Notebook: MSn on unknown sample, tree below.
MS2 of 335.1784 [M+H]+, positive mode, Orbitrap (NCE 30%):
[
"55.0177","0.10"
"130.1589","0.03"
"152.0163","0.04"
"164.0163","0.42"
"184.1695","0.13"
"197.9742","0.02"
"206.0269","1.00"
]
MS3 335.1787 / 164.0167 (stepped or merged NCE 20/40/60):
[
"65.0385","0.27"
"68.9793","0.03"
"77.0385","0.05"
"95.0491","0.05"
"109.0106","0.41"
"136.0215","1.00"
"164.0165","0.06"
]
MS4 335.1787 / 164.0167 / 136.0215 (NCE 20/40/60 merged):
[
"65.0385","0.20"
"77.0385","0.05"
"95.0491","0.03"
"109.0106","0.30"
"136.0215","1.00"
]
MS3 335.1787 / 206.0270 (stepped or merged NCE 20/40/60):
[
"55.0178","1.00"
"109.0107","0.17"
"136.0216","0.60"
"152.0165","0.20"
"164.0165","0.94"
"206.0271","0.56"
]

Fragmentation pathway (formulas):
C18H27N2O2S+, minus C10H21NO gives C8H6NOS+, minus CO gives C7H6NS+
C18H27N2O2S+, minus C8H19N gives C10H8NO2S+
1. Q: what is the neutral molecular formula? C18H26N2O2S
2. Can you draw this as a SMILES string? CCCCN(CCCC)C(=O)CCn1c(=O)sc2ccccc21
